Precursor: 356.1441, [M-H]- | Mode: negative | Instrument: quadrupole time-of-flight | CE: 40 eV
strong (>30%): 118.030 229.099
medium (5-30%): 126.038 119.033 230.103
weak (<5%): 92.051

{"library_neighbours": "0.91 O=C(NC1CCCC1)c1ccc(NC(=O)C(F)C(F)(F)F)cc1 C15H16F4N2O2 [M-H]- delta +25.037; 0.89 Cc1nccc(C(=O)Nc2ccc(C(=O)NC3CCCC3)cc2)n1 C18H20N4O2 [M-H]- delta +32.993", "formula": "C19H23N3O2S", "fragments": "229.099 C13H13N2O2-, 126.038 C6H8NS-, 118.030 C7H4NO-", "smiles": "CCCc1ncc(C(=O)Nc2ccc(C(=O)NC3CCCC3)cc2)s1", "name": "N-[4-(cyclopentylcarbamoyl)phenyl]-2-propyl-1,3-thiazole-5-carboxamide"}
